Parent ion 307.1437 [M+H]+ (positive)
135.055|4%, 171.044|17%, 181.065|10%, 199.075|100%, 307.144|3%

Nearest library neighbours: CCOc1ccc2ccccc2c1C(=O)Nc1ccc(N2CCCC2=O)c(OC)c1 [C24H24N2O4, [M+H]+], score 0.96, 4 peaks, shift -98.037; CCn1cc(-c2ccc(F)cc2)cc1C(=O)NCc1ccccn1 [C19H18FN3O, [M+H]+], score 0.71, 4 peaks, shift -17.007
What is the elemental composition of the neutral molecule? C19H18N2O2
Please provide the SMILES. CCOc1ccc2ccccc2c1C(=O)Nc1cc(C)ccn1
Give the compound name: 2-ethoxy-N-(4-methyl-2-pyridinyl)-1-naphthamide
MS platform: Orbitrap ID-X
CE: NCE 30%
